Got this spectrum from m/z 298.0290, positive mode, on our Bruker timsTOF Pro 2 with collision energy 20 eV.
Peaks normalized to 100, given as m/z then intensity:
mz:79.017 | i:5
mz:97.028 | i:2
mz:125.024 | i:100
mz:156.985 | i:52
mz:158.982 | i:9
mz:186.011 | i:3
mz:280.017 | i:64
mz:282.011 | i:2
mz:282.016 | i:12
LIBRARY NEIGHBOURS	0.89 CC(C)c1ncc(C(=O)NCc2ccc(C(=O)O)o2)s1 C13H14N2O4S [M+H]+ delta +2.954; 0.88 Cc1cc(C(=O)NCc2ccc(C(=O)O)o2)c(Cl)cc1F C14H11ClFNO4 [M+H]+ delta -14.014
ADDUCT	[M+H]+
CANDIDATE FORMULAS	C13H9ClFNO4 (+4.4 ppm), C8H9F2N3O5S (-4.6 ppm), C8H8N7O2PS (+6.5 ppm); 58 CHNOPSFCl formulas within 10 ppm
FORMULA	C13H9ClFNO4
GROUPS	carboxylic acid; amide; benzene ring; furan; aryl fluoride; aryl chloride
SMILES	O=C(O)c1ccc(CNC(=O)c2cccc(F)c2Cl)o1
